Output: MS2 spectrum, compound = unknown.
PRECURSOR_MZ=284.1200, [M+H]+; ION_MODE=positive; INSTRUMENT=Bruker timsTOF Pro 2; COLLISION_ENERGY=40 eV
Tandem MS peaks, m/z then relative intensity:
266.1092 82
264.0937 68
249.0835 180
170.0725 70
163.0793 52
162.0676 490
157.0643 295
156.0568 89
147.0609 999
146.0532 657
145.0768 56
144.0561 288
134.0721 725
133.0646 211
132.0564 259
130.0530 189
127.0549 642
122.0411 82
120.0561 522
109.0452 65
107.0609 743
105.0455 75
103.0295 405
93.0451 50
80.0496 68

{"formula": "C16H14FN3O", "smiles": "N#Cc1cccnc1N1CC(O)CC1c1cccc(F)c1"}
